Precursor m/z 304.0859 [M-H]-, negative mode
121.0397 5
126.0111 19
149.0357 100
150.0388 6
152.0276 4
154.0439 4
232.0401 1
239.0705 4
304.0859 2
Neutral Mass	305.0931
Candidate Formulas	C15H16ClN3O2 (+0.2 ppm), C13H15N5O2S (-4.8 ppm), C16H11N5O2 (+6.2 ppm), C8H18F3N5S2 (-7.9 ppm); 48 CHNOPSFCl formulas within 10 ppm
Formula	C15H16ClN3O2
Precursor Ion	C15H15ClN3O2-
Fragments	149.0357 C7H5N2O2-; 126.0111 C6H5ClN-; 121.0397 C6H5N2O-
Rdbe	9
Groups	amide, aniline nitrogen, benzene ring, pyridine, aryl chloride
Smiles	CCNc1ccc(Cl)cc1C(=O)Nc1c[nH]c(=O)c(C)c1
Instrument	Bruker timsTOF Pro 2
Collision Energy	40 eV
Ccs	183.3
